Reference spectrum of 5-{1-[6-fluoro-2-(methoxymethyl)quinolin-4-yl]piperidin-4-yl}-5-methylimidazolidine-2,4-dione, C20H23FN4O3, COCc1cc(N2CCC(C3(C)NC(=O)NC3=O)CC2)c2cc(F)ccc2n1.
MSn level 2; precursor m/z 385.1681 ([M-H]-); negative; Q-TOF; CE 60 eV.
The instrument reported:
mz[112.029]=1.000|mz[170.060]=0.496 <C11H8NO->|mz[111.021]=0.261 <C4H3N2O2->|mz[190.067]=0.111 <C11H9FNO->|mz[124.076]=0.102 <C7H10NO->|mz[205.079]=0.085 <C11H10FN2O->|mz[205.076]=0.079 <C14H9N2->|mz[205.083]=0.073
Collision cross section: 200.0
